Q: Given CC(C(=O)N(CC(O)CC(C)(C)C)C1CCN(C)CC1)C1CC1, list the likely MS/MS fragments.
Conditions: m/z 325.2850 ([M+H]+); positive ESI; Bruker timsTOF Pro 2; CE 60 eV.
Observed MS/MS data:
strong (>30%): 70.0652 98.0967
medium (5-30%): 69.0700 83.0729 96.0811
weak (<5%): 68.0500 82.0649
CCS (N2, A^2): 184.8
